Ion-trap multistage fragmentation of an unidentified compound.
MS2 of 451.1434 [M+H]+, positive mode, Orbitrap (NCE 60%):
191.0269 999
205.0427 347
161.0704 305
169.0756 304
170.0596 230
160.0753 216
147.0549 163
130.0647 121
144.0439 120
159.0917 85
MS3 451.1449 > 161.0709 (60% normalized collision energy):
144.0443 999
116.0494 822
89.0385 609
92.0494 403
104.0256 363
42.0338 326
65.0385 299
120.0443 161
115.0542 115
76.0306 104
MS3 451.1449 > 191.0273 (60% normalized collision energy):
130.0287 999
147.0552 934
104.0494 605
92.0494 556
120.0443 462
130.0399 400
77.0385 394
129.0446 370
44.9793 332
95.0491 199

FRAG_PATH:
C23H23N4O4S+ -(C14H14N2O3S)-> C9H9N2O+
C23H23N4O4S+ -(C14H16N2O3)-> C9H7N2OS+
Formula: C23H22N4O4S
Name: methyl rac-(2S)-3-(1H-indol-3-yl)-2-[[2-[(4-oxo-3H-quinazolin-2-yl)methylsulfanyl]acetyl]amino]propanoate
Smiles: COC(=O)C(Cc1c[nH]c2ccccc12)NC(=O)CSCc1nc(=O)c2ccccc2[nH]1
